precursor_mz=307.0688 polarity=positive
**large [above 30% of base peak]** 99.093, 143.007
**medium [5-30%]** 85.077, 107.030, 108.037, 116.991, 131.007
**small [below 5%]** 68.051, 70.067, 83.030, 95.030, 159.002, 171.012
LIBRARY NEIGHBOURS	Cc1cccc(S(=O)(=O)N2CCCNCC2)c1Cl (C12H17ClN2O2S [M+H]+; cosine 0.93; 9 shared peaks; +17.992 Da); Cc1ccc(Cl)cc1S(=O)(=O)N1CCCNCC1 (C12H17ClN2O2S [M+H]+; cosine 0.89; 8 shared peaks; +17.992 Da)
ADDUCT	[M+H]+
NEUTRAL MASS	306.0605
CANDIDATE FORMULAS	C9H17ClF2N2O3S (-0.4 ppm), C20H12ClF (+1.2 ppm), C12H16ClFN2O2S (+3.3 ppm), C10H20Cl2O6 (-7.1 ppm), C13H11FN4O2S (+9.3 ppm); 77 CHNOPSFCl formulas within 10 ppm
FORMULA	C12H16ClFN2O2S
FRAGMENTS	108.037 C7H5F+; 107.030 C7H4F+; 99.093 C5H11N2+; 85.077 C4H9N2+; 70.067 C4H8N+; 68.051 C4H6N+
RDBE	5
SMILES	Cc1cc(S(=O)(=O)N2CCCNCC2)c(Cl)cc1F
INSTRUMENT	Bruker timsTOF Pro 2
COLLISION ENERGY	60 eV
CCS	165.5
